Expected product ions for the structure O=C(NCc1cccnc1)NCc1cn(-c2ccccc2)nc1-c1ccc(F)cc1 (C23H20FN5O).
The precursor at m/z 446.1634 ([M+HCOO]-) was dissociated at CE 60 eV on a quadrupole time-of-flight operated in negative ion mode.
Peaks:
78.0345, int 0.09 "C5H4N-"
105.0463, int 0.06 "C6H5N2-"
107.0604, int 0.05 "C6H7N2-"
116.0498, int 0.85
143.0609, int 0.43 "C9H7N2-"
145.0781, int 0.09
237.0826, int 1.00 "C15H10FN2-"
239.0985, int 0.18 "C15H12FN2-"
